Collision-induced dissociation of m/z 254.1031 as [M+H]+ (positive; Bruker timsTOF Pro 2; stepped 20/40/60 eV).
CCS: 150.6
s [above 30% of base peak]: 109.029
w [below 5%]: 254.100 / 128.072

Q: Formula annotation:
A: C12H15NO5
Q: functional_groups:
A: carboxylic acid; amide; morpholine; furan
Q: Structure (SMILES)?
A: Cc1occc1C(=O)N1CCOC(CC(=O)O)C1
